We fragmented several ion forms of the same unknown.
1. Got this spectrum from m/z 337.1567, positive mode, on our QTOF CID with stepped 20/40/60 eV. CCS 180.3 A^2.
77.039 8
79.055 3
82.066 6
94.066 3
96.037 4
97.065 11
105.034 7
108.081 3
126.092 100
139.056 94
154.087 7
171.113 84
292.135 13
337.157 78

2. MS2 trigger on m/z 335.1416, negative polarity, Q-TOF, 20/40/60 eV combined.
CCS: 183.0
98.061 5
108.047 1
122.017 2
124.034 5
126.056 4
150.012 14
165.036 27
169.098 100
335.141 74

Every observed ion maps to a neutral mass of 336.1494 from 337.1567 as [M+H]+, 336.1489 from 335.1416 as [M-H]-.
{"formula": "C17H21FN2O4", "fragments": "from the [M+H]+ precursor, 292.135 C16H19FNO3+; 171.113 C8H15N2O2+; 139.056 C8H8FO+; 126.092 C7H12NO+; 97.065 C6H9O+", "smiles": "COc1ccc(CC(=O)N2CC3COCCC3(C(N)=O)C2)cc1F"}
